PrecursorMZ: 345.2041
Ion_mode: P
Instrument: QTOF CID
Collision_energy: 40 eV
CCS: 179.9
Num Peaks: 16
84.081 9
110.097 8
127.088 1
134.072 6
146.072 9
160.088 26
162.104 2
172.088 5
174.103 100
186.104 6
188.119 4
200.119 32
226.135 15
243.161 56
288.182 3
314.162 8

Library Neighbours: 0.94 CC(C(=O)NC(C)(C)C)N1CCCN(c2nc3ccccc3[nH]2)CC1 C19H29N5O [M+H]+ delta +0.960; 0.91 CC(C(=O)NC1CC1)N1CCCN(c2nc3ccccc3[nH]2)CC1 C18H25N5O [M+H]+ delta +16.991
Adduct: [M+H]+
Candidate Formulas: C16H28F4O3 (-1.8 ppm), C17H24N6O2 (+2.2 ppm), C19H30F2OS (-5.0 ppm), C11H29ClN6O4 (+8.5 ppm), C15H23F3N6 (+9.3 ppm); 38 CHNOPSFCl formulas within 10 ppm
Formula: C17H24N6O2
Neutral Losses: CH5N (methylamine) to 314.162
Smiles: C1CCN(C(C)C(=O)NC(=O)NC)CCN1c1nc2ccccc2[nH]1
